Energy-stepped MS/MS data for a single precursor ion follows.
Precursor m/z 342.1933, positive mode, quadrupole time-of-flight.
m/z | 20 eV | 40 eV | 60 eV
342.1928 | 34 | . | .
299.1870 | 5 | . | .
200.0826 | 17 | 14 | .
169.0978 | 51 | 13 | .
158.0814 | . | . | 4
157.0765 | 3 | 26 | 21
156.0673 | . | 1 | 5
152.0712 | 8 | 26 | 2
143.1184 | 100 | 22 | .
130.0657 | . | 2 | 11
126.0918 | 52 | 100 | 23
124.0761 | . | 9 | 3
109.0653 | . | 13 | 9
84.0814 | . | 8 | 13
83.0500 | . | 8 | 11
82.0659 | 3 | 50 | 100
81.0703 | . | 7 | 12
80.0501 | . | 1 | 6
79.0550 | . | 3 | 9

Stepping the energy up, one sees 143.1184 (C7H15N2O+) lose its lead to 82.0659 (C5H8N+).
1. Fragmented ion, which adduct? [M+H]+
2. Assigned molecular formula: C18H23N5O2
3. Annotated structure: NC(=O)CC1CCN(C(=O)NCc2cccc(-n3cccn3)c2)CC1
